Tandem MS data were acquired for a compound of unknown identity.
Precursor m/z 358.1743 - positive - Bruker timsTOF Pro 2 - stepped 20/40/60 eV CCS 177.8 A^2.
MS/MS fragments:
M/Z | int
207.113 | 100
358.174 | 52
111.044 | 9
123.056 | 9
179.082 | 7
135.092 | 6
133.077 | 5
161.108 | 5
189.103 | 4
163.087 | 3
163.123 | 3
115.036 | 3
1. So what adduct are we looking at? [M+H]+
2. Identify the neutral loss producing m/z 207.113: C6H8F3N
3. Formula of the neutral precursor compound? C17H22F3N3O2
4. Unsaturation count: 7
5. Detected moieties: amide; imidazole; trifluoromethyl
6. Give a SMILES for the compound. CCn1ccnc1C1OCCCC1C(=O)N1CC=C(C(F)(F)F)CC1
